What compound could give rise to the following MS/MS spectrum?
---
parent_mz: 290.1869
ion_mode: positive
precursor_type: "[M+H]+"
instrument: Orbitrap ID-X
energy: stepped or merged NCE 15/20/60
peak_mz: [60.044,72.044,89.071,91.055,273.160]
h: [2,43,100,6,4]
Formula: C16H23N3O2
Smiles: C1(c2ccccc2)CCC(NC(=O)NCCC(N)=O)CC1
